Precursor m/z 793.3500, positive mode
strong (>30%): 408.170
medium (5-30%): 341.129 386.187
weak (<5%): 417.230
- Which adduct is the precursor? [2M+Na]+
- MolecularFormula: C21H24FN3O3
- Which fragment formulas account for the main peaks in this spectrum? 408.170 C21H24FN3NaO3+
- Instrument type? Bruker timsTOF Pro 2
- CE: stepped 20/40/60 eV
- Collision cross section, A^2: 282.8
